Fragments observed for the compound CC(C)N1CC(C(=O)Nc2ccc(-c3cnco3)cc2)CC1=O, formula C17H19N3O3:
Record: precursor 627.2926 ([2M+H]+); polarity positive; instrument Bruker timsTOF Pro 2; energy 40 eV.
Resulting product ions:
72.082:4,161.071:14,243.077:8,272.104:19,314.150:100
CCS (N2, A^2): 250.8
